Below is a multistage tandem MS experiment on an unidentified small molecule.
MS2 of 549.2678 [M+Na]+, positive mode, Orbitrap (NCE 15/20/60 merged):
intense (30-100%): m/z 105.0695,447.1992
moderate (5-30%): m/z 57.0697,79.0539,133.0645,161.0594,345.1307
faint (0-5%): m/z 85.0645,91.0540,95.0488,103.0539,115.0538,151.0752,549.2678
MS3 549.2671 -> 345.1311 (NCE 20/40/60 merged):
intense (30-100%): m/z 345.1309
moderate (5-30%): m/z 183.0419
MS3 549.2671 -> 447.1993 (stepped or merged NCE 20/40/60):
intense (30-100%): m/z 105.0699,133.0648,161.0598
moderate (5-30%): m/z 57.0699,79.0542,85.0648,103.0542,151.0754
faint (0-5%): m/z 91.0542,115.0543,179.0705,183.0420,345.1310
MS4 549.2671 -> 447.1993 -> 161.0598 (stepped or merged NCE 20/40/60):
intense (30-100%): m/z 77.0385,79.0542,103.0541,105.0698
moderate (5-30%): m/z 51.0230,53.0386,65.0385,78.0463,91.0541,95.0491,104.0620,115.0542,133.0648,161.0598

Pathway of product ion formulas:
C27H42NaO10+ -(C10H20O4)-> C17H22NaO6+
C27H42NaO10+ -(C5H10O2)-> C22H32NaO8+ -(C12H23NaO6)-> C10H9O2+
1. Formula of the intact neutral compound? C27H42O10
2. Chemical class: Tetracarboxylic acids and derivatives
3. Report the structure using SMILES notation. CC(=O)OC1CC2C(COC(=O)CC(C)C)=COC(OC(=O)CC(C)C)C2C1(O)COC(=O)CC(C)C
